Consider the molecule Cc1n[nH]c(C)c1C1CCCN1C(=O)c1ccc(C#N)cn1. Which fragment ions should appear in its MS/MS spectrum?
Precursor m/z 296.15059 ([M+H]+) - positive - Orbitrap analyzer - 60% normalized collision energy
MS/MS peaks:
m/z;abundance (%);annotation
68.04924;2.1;C4H6N+
93.05703;4.7;C6H7N+
94.06491;2.1;C6H8N+
97.07581;2.2;C5H9N2+
103.02883;5.3;C6H3N2+
108.08052;3.7;C7H10N+
109.07575;7.1;C6H9N2+
121.03938;100.0;C6H5N2O+
133.07589;2.6;C8H9N2+
134.08373;2.7;C8H10N2+
149.03444;13.4;
149.10716;4.4;C9H13N2+
